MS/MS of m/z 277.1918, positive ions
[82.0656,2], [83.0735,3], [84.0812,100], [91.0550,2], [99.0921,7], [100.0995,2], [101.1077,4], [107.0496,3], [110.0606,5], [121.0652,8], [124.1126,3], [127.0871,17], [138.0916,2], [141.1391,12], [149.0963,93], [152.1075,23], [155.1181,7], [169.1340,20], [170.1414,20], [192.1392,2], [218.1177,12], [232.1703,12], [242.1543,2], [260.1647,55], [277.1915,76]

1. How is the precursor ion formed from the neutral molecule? [M+H]+
2. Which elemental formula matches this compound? C16H24N2O2
3. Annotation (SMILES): CCC(Oc1ccccc1C)C(=O)N1CCCC(N)C1
4. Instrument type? Bruker timsTOF Pro 2
5. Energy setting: 20 eV
6. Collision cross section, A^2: 165.1
